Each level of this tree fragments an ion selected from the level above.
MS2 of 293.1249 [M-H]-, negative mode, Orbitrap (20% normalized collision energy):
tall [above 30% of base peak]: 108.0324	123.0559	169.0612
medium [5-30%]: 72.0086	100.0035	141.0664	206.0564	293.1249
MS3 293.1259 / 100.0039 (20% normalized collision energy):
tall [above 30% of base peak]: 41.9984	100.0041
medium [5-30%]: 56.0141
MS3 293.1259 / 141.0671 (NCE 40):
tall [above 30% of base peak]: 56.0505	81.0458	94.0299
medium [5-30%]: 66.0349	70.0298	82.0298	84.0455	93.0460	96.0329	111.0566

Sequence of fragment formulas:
C13H17N4O4-, minus C7H8N2O2 gives C6H9N2O2-
FORMULA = C13H18N4O4
SMILES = COc1ccc(NC(=O)NCC(=O)N2CCOCC2)cn1
